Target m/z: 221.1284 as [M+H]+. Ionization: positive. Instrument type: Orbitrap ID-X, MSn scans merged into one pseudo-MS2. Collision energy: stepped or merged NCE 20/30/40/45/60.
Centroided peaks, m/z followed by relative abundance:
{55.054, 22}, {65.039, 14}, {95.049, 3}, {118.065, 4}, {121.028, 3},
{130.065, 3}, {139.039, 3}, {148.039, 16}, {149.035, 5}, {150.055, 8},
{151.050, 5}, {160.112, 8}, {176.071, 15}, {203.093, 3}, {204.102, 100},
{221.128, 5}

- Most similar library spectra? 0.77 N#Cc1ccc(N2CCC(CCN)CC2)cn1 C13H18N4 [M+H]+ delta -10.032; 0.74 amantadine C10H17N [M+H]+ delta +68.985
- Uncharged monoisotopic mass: 220.1212
- Predicted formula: C12H16N2O2
- Which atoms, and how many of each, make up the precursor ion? C12H17N2O2+
- Annotate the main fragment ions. 204.102 C12H14NO2+; 148.039 C8H6NO2+; 55.054 C4H7+
- Give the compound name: 4-(4-aminopiperidin-1-yl)benzoic acid
- In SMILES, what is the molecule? NC1CCN(c2ccc(C(=O)O)cc2)CC1
